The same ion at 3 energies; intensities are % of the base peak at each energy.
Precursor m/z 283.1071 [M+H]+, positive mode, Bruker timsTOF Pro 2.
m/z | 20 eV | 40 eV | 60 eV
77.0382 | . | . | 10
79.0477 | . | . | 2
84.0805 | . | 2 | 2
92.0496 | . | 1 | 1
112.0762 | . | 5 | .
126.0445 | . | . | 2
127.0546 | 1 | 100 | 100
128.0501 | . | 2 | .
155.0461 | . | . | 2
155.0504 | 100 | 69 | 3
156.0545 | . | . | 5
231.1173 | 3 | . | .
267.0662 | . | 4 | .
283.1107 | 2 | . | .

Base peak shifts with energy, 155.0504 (C11H7O+) first, then 127.0546 (C10H7+) at the top of the ramp.
Question: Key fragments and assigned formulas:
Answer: 155.0504 C11H7O+; 127.0546 C10H7+; 77.0382 C6H5+
Question: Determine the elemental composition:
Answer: C16H14N2O3
Question: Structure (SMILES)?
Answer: O=C1CCC(NC(=O)c2ccc3ccccc3c2)C(=O)N1
Question: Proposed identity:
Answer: N-[(3S)-2,6-dioxopiperidin-3-yl]naphthalene-2-carboxamide
